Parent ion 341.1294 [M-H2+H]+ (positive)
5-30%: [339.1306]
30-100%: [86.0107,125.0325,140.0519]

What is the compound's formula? C19H19FN2O3
What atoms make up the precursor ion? C19H18FN2O3+
Key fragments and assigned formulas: 140.0519 C7H7FNO+
Substructures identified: amide; benzene ring; aryl fluoride
Deduced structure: Cc1ccc(C(=O)NC2CCOC2)cc1NC(=O)c1ccccc1F
MS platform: Bruker timsTOF Pro 2
Collision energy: 60 eV
Collision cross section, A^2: 177.1
